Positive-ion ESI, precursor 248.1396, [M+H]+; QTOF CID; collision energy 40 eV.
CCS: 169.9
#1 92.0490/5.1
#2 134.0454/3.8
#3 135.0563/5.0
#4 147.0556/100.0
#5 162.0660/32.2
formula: C13H17N3O2
groups: amide; benzene ring; imidazole
smiles: CC(C)(C)C(=O)NCc1ccc2[nH]c(=O)[nH]c2c1
